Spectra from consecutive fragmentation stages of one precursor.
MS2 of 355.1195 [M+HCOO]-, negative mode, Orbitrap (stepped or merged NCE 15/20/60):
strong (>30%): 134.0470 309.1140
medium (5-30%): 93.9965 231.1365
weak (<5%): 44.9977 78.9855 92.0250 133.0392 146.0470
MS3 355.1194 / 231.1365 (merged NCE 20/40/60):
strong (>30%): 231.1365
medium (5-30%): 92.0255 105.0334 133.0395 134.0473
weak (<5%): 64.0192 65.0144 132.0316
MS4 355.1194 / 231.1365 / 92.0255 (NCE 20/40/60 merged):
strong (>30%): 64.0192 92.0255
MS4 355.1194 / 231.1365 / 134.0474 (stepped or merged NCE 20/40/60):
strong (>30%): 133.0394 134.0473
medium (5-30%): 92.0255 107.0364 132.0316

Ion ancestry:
C13H19N6O4S-, minus C2H4O4S gives C11H15N6-, minus C6H11N gives C5H4N5-
Formula: C12H18N6O2S
Smiles: CS(=O)(=O)N1CCC(CNc2ncnc3[nH]ncc23)CC1
